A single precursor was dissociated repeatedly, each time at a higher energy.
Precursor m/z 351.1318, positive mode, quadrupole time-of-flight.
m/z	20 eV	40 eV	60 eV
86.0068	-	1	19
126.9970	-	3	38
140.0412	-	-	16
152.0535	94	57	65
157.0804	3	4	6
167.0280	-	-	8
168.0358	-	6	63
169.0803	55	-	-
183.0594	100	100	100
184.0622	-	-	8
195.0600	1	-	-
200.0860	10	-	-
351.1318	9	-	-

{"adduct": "[M+H]+", "fragments": "200.0860 C8H14N3OS+; 183.0594 C8H11N2OS+; 169.0803 C8H13N2S+; 168.0358 C7H8N2OS+; 152.0535 C8H10NS+; 140.0412 C6H8N2S+; 126.9970 C4H3N2OS+; 86.0068 C3H4NS+", "formula": "C16H22N4OS2", "smiles": "CC(C)(C)c1cnc(NC(=O)NC2(c3nccs3)CCCC2)s1", "name": "3-(5-tert-butyl-1,3-thiazol-2-yl)-1-[1-(1,3-thiazol-2-yl)cyclopentyl]urea"}
